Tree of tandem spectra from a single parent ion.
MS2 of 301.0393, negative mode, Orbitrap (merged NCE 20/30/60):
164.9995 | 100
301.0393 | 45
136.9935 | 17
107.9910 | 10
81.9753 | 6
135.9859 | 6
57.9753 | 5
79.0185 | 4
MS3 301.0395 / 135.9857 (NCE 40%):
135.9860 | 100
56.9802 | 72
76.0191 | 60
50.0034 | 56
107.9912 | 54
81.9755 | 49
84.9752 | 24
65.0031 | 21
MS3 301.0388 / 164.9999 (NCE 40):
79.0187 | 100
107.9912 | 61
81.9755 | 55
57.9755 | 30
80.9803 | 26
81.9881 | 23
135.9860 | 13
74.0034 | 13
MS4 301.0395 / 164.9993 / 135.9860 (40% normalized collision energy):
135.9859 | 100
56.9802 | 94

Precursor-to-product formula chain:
C13H9N4O3S-, minus C7H6NO2 gives C6H3N3OS-, minus HN2 gives C6H2NOS-
Adduct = [M-H]-
Formula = C13H10N4O3S
Smiles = O=[N+]([O-])c1ccc(CSc2n[nH]c(-c3ccco3)n2)cc1
